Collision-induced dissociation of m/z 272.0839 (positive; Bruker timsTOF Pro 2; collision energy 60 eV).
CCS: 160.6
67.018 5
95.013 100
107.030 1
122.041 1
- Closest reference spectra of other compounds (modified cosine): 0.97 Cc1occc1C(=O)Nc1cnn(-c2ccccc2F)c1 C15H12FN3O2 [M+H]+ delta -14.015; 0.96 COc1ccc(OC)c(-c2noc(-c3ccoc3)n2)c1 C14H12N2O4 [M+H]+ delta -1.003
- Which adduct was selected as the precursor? [M+H]+
- Candidate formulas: C6H12ClF2N7O (+2.3 ppm), C14H10FN3O2 (+3.4 ppm), C8H12F3N3O4 (-5.0 ppm); 26 CHNOPSFCl formulas within 10 ppm
- Determine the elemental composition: C14H10FN3O2
- What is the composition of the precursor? C14H11FN3O2+
- Annotate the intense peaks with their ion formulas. 95.013 C5H3O2+, 67.018 C4H3O+
- Any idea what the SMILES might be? O=C(Nc1cnn(-c2ccccc2F)c1)c1ccoc1
